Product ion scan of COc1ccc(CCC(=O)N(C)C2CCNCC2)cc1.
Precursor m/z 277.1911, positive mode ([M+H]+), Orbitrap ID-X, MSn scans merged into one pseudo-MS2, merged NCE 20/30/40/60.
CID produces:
m/z  intensidad  asignación
277.1915  48  C16H25N2O2+
194.1176  14  C11H16NO2+
121.0646  33  C8H9O+
115.1229  23  C6H15N2+
95.0490  3  C6H7O+
91.0541  5  C7H7+
84.0807  100  C5H10N+
78.0463  15  C6H6+
77.0385  4  C6H5+
67.0540  3  C5H7+
56.0494  23  C3H6N+
55.0541  26  C4H7+
51.0229  2  C4H3+
42.0338  4  C2H4N+
